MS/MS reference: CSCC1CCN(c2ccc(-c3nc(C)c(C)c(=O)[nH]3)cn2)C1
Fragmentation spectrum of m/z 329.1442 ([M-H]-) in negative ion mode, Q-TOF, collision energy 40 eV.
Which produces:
strong (>30%): 227.0941 [C12H11N4O-] 239.0941 [C13H11N4O-] 241.1098 [C13H13N4O-] 267.1254 [C15H15N4O-] 281.1414 [C16H17N4O-] 329.1447 [C17H21N4OS-]
medium (5-30%): 199.0749 [C11H9N3O-] 213.0831 225.0790 [C12H9N4O-] 253.1093 [C14H13N4O-]
weak (<5%): 226.0974 [C13H12N3O-] 240.1137 [C14H14N3O-]
